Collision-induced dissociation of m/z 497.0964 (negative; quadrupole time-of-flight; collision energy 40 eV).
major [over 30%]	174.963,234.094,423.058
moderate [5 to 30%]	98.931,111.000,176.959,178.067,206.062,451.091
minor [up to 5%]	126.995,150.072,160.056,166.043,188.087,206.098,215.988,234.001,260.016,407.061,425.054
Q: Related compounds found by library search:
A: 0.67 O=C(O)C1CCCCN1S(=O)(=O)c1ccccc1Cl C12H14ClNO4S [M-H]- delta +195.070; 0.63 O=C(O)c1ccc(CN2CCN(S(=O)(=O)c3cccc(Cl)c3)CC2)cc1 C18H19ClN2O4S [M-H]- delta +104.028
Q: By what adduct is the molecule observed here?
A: [M+HCOO]-
Q: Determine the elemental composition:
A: C21H22ClFN2O4S
Q: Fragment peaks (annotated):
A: 451.091 C21H21ClFN2O4S-; 234.094 C13H13FNO2-; 215.988 C8H7ClNO2S-; 206.062 C11H9FNO2-; 178.067 C10H9FNO-; 174.963 C6H4ClO2S-
Q: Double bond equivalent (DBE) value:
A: 11
Q: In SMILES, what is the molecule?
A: C1CCC1(NC(=O)C1CN(S(=O)(=O)c2ccccc2Cl)CCO1)c1ccc(F)cc1
Q: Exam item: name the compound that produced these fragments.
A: 4-(2-chlorobenzenesulfonyl)-N-[1-(4-fluorophenyl)cyclobutyl]morpholine-2-carboxamide
